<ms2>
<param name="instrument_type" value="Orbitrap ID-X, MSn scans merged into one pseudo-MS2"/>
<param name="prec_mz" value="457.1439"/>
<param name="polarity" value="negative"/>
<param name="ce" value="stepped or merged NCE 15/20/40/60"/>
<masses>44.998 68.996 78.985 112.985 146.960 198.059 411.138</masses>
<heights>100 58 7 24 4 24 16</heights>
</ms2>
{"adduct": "[M+HCOO]-", "candidate_formulas": "C22H24N2O4S (0.0 ppm), C18H27ClF2O6 (-1.8 ppm), C16H27Cl2F5N2 (-3.5 ppm); 93 CHNOPSFCl formulas within 5 ppm", "formula": "C22H24N2O4S", "fragments": "411.138 C22H23N2O4S-, 198.059 C9H12NO2S-", "groups": "amide; aniline nitrogen; sulfonamide; benzene ring; furan", "smiles": "Cc1ccc(N(Cc2ccc(C(=O)NCc3ccco3)cc2)S(C)(=O)=O)cc1C"}
